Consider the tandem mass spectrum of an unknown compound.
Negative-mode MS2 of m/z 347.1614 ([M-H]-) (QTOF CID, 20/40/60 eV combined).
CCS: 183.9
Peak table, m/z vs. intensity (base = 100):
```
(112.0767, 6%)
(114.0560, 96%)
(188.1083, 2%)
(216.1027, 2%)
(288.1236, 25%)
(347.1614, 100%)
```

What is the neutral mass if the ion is [M-H]-? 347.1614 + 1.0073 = 348.1687 Da.
Tolerance 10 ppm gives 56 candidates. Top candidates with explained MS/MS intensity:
C9H26FN6O5P +0.1 ppm, 100%
C18H24N2O5 +0.4 ppm, 100%
C12H25N6O4P +3.4 ppm, 100%
C11H21FN8O4 +4.9 ppm, 100%
Candidate C18H24N2O5 preferred (+0.4 ppm, RDBE 8); candidates such as C12H25N6O4P achieve the same coverage only with more heteroatom kinds.
Proposed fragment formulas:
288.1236 C16H18NO4-, loss of C2H5NO
114.0560 C5H8NO2-, loss of C13H15NO3
112.0767 C6H10NO-, loss of C12H13NO4
Structural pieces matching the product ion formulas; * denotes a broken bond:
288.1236 *C(CC(=O)N1CCCC1C(=O)O)c1ccccc1OCC
114.0560 *N1CCCC1C(=O)O
112.0767 *CC(=O)N1CCCC1*
Answer: 1-[3-acetamido-3-(2-ethoxyphenyl)propanoyl]pyrrolidine-2-carboxylic acid; C18H24N2O5; CCOc1ccccc1C(CC(=O)N1CCCC1C(=O)O)NC(C)=O
